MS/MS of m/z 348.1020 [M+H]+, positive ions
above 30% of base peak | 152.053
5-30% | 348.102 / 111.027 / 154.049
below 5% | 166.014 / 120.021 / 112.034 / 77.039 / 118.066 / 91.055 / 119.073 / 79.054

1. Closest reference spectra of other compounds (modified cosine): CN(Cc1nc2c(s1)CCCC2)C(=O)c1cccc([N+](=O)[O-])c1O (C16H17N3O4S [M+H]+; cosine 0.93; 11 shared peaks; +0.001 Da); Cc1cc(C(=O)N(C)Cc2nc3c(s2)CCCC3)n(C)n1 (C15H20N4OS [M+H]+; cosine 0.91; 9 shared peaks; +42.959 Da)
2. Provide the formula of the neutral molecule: C16H17N3O4S
3. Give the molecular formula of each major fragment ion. 166.014 C7H4NO4+; 152.053 C8H10NS+
4. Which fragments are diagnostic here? 77.039 = phenyl
5. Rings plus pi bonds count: 10
6. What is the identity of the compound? 4-hydroxy-N-methyl-3-nitro-N-[(4,5,6,7-tetrahydro-1,3-benzothiazol-2-yl)methyl]benzamide
7. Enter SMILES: CN(Cc1nc2c(s1)CCCC2)C(=O)c1ccc(O)c([N+](=O)[O-])c1
8. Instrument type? Bruker timsTOF Pro 2
9. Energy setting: stepped 20/40/60 eV
10. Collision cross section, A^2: 183.8
